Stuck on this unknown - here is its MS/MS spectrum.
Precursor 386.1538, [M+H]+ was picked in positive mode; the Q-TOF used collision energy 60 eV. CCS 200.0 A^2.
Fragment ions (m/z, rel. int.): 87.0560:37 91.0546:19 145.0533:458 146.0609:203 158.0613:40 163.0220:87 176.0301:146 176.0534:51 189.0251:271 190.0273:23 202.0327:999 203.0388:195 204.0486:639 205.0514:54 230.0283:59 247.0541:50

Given [M+H]+, one obtains M = 386.1538 - 1.0073 = 385.1465 Da.
formula_candidates=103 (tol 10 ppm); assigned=C20H23N3O3S; error=+1.3 ppm; rdbe=11
The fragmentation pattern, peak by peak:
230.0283 C12H8NO2S+, loss of C8H16N2O
204.0486 C11H10NOS+, loss of C9H14N2O2
202.0327 C11H8NOS+, loss of C9H16N2O2
189.0251 C10H7NOS+, loss of C10H17N2O2
176.0534 C10H10NS+, loss of C10H14N2O3
176.0301 C8H6N3S+, loss of C12H18O3
87.0560 C3H7N2O+, loss of C17H17NO2S
Assigned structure c1nc(-c2ccc3c(c2)CCO3)sc1C(=O)N1CCNC(=O)C1(C)CCC; molecular formula C20H23N3O3S.
